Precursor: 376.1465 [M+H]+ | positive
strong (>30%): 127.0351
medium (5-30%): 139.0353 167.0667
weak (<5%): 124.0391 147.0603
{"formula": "C19H19F2N3O3", "groups": "amide; benzene ring; pyrimidine; aryl fluoride", "smiles": "O=C(NCc1nc2c(c(=O)[nH]1)COCC2)C1(c2c(F)cccc2F)CCC1", "instrument": "Orbitrap ID-X", "collision_energy": "60% (normalized)"}
